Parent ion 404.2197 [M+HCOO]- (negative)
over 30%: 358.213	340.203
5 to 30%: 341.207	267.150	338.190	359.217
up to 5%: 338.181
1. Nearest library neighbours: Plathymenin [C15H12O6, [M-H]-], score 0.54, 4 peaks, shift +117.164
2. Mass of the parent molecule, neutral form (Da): 359.2209
3. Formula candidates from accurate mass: C17H30FN3O4 (-1.5 ppm), C20H29N3O3 (+1.7 ppm), C16H33F3NO2P (+3.9 ppm), C17H33N3O3S (-7.7 ppm), C16H25N9O (+9.2 ppm); 28 CHNOPSFCl formulas within 10 ppm
4. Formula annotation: C20H29N3O3
5. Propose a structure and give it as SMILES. CN(C)C(=O)CN1CCC(NC(=O)C2(O)CCc3ccccc3C2)CC1
6. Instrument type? Bruker timsTOF Pro 2
7. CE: stepped 20/40/60 eV
8. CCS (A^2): 205.4
